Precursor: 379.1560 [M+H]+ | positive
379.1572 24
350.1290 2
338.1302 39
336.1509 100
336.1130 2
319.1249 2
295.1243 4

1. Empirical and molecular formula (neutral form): C24H18N4O
2. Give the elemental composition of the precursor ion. C24H19N4O+
3. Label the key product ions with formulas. 338.1302 C22H16N3O+, 336.1509 C23H18N3+, 295.1243 C21H15N2+
4. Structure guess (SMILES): Cn1c2ccccc2c2c3c(c4c5ccccc5n(CCC#N)c4c21)CNC3=O
5. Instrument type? Orbitrap ID-X
6. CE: NCE 30
